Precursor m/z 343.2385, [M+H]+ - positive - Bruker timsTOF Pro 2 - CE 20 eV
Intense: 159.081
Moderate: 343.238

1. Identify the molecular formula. C21H30N2O2
2. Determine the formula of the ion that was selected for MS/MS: C21H31N2O2+
3. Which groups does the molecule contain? secondary amine, tertiary amine, benzene ring, piperidine, furan
4. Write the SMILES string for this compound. Cc1cc2cc(CNC3CCN(CC4CCOC4)CC3)oc2cc1C
